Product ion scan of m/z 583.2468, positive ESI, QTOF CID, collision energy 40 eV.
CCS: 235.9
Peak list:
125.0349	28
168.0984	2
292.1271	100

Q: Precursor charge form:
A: [2M+H]+
Q: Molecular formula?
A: C12H16F3N3O2
Q: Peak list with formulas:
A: 292.1271 C12H17F3N3O2+, 125.0349 C5H5N2O2+
Q: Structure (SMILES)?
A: Cn1cc(C(=O)N2CCCC(CC(F)(F)F)C2)[nH]c1=O
